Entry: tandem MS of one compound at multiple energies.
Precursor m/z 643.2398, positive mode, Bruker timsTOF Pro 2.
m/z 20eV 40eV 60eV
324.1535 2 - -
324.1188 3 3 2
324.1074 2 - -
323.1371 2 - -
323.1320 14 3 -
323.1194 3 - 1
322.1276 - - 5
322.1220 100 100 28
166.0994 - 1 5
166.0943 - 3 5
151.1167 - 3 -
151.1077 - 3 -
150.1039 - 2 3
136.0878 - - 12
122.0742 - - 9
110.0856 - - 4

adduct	[2M+H]+
formula	C15H19N3O3S
smiles	COc1cccc(S(=O)(=O)Cc2nnc(C3CCC3)n2C)c1
